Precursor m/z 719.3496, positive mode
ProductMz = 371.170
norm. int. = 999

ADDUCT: [2M+Na]+
FORMULA: C17H24N4O4
INSTRUMENT: Bruker timsTOF Pro 2
COLLISION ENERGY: 20 eV
CCS: 259.8
